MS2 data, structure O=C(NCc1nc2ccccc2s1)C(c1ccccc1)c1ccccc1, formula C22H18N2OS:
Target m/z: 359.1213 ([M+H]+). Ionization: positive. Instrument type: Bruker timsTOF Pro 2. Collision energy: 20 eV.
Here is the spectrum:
  [167.086,100] "C13H11+"
  [165.048,89] "C8H9N2S+"
  [359.122,65] "C22H19N2OS+"
  [148.022,22] "C8H6NS+"
  [341.111,2] "C22H17N2S+"
Collision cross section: 186.9
